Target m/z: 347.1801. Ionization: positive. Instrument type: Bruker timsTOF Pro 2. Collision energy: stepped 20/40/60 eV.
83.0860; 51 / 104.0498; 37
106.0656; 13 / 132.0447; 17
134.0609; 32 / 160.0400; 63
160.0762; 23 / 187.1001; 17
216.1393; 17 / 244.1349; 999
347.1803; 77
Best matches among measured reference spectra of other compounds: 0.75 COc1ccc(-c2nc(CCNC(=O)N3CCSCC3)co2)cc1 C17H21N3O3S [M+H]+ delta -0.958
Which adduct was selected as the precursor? [M+H]+
Q: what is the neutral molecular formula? C19H26N2O2S
What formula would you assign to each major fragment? 244.1349 C15H18NO2+; 160.0400 C9H6NO2+; 83.0860 C6H11+
Compound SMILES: C=CC(C)(CC)C(=O)Nc1cccc(C(=O)N2CCSCC2)c1C
